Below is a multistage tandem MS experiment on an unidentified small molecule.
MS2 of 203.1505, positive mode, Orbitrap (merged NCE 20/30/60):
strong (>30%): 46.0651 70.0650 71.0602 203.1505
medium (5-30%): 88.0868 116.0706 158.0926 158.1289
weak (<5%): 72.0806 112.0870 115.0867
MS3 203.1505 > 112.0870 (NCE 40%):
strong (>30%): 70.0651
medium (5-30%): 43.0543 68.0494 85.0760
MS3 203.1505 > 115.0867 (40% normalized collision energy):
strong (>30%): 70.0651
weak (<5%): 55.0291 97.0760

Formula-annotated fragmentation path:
C8H19N4O2+ -(C3H9NO2)-> C5H10N3+
C8H19N4O2+ -(C3H8N2O)-> C5H11N2O+
Which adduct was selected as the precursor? [M+H]+. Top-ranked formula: C8H18N4O2. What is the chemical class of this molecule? Carboxylic acids and derivatives / Amino acids, peptides, and analogues. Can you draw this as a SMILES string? CN(C)C(N)=NCCCC(N)C(=O)O. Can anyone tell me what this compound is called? (2S)-2-amino-5-[(N,N-dimethylcarbamimidoyl)amino]pentanoic acid. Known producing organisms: Vicia faba, Caenorhabditis elegans.
